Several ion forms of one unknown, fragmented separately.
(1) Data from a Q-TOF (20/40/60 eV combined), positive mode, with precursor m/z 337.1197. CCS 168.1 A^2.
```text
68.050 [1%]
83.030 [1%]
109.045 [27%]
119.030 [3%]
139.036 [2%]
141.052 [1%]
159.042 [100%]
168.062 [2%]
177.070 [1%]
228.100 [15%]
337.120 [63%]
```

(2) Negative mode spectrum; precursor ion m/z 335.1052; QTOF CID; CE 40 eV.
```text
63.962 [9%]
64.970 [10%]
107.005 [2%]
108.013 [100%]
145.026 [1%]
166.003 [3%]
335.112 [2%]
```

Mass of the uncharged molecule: 336.1124 from 337.1197 as [M+H]+, 336.1125 from 335.1052 as [M-H]-.
FORMULA: C14H19F3N2O2S
FRAGMENTS: from the [M-H]- precursor, 108.013 C2H6NO2S-, 64.970 HO2S-, 63.962 O2S-
SMILES: CCNS(=O)(=O)C1CCN(Cc2ccccc2C(F)(F)F)C1
